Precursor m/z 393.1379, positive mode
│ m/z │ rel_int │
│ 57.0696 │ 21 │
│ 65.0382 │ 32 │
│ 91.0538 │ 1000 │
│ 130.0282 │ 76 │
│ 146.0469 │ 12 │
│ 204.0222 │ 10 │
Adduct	[M+H]+
Formula	C21H20N4O2S
Rdbe	14
Smiles	CCC(C)Sc1nnc(-c2nn(Cc3ccccc3)c(=O)c3ccccc23)o1
Name	2-benzyl-4-[5-(butan-2-ylsulfanyl)-1,3,4-oxadiazol-2-yl]-1,2-dihydrophthalazin-1-one
Instrument	Orbitrap ID-X
Collision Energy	NCE 60%
